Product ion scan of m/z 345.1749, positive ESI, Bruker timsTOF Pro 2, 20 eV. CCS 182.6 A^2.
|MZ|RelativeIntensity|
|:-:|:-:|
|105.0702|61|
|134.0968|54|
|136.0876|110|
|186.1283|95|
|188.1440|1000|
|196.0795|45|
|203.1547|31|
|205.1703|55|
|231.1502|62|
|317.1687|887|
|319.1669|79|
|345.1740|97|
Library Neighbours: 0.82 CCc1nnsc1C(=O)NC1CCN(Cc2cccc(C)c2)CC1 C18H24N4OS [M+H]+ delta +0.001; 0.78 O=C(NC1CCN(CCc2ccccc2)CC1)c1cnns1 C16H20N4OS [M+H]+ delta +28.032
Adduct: [M+H]+
Candidate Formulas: C18H24N4OS (+1.6 ppm), C13H19F3N8 (-2.5 ppm), C22H26ClF (-9.0 ppm); 50 CHNOPSFCl formulas within 10 ppm
Formula: C18H24N4OS
Fragments: 231.1502 C14H19N2O+, 205.1703 C13H21N2+, 188.1440 C13H18N+, 186.1283 C13H16N+, 105.0702 C8H9+
Smiles: CCc1nnsc1C(=O)NC1CCN(CCc2ccccc2)CC1
Name: 4-ethyl-N-[1-(2-phenylethyl)piperidin-4-yl]-1,2,3-thiadiazole-5-carboxamide
